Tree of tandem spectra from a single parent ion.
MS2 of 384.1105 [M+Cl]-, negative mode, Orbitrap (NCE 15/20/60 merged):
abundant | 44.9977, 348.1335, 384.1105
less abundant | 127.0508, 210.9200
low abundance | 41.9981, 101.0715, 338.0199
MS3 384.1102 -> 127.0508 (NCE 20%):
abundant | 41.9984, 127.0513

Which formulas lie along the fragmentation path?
C15H19ClF4N3O2- -(C10H12ClF4N)-> C5H7N2O2-
Composition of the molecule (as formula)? C15H19F4N3O2. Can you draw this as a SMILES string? C(F)(F)(F)CNC(C(=O)NCC(=O)NCC)c1ccc(F)cc1C.
